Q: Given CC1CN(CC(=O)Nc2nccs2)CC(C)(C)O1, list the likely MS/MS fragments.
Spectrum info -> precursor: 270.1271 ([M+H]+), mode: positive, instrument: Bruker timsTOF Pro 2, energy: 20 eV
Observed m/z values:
101.0173:7 141.0122:2 142.1231:100 155.0642:2 170.1180:15 198.0701:13 270.1276:71
Ion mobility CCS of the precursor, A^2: 162.7
